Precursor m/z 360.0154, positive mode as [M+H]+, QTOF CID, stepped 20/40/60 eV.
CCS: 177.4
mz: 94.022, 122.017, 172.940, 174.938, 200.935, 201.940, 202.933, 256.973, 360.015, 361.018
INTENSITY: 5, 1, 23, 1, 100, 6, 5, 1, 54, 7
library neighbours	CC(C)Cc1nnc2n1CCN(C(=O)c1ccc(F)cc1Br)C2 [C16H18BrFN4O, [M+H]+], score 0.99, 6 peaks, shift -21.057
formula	C16H11BrFN3O
precursor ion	C16H12BrFN3O+
fragments	200.935 C7H3BrFO+, 172.940 C6H3BrF+, 94.022 C6H3F+
smiles	c1(Br)cccc(F)c1C(=O)Nc1cnn(-c2ccccc2)c1
